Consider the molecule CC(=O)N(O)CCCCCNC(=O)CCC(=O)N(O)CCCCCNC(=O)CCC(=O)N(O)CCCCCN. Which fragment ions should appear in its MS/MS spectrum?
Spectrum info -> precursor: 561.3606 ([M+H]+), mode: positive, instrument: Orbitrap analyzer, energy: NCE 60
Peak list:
peak_list = {43.0176: (7, "C2H3O+"), 56.0492: (4, "C3H6N+"), 67.0539: (4, "C5H7+"), 69.0695: (16, "C5H9+"), 76.0389: (5, "C2H6NO2+"), 84.0440: (6, "C4H6NO+"), 84.0804: (63, "C5H10N+"), 85.0882: (10, "C5H11N+"), 88.0388: (8, "C3H6NO2+"), 100.0389: (33, "C4H6NO2+"), 102.0910: (100, "C5H12NO+"), 112.0389: (8, "C5H6NO2+"), 137.1071: (6, "C8H13N2+"), 138.0911: (8, "C8H12NO+"), 140.0703: (4, "C7H10NO2+"), 144.1016: (29, "C7H14NO2+"), 154.0860: (7, "C8H12NO2+"), 165.1021: (8, "C9H13N2O+"), 168.1019: (4, "C9H14NO2+"), 201.1232: (26, "C9H17N2O3+")}
